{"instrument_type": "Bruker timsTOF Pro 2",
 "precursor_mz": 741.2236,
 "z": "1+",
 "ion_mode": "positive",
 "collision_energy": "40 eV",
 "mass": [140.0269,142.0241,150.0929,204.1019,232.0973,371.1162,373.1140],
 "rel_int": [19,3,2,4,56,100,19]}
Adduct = [2M+H]+
Neutral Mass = 370.1084
Formula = C20H19ClN2O3
Rdbe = 12
Groups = amide; lactam; phenol; benzene ring; aryl chloride
Smiles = N1(C(=O)C2CC(=O)N(c3ccccc3Cl)C2)CCc2ccc(O)cc2C1
Name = 1-(2-chlorophenyl)-4-(7-hydroxy-1,2,3,4-tetrahydroisoquinoline-2-carbonyl)pyrrolidin-2-one
